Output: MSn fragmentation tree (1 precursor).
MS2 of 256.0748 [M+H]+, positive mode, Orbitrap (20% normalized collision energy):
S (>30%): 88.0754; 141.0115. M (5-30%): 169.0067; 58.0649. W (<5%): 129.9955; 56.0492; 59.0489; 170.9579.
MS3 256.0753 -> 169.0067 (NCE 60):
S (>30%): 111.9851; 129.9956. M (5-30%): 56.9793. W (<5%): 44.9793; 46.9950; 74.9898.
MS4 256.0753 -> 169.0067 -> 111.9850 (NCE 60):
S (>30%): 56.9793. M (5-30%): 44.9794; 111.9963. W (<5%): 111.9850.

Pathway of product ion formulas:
C10H14N3O3S+ -(C4H9NO)-> C6H5N2O2S+ -(C2H3NO)-> C4H2NOS+
Molecular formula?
C10H13N3O3S
Which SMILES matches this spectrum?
COCCN1CN(C(=O)c2cscn2)CC1=O
